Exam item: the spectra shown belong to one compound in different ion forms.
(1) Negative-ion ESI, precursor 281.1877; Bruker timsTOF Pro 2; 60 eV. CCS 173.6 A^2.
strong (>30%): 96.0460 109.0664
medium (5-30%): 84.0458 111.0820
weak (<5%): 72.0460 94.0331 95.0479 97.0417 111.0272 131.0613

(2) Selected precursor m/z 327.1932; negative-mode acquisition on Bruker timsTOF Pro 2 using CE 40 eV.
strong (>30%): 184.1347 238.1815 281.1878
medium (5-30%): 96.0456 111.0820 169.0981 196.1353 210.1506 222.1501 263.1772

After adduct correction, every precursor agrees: 282.1950 from 281.1877 as [M-H]-, 282.1950 from 327.1932 as [M+HCOO]-.
Formula	C15H26N2O3
Fragments	from the [M-H]- precursor, 111.0820 C7H11O-; 109.0664 C7H9O-; 97.0417 C4H5N2O-; 96.0460 C5H6NO-; 84.0458 C4H6NO-
Smiles	CC1(C)CCCC1(O)CNC(=O)CC1CCCC(=O)N1
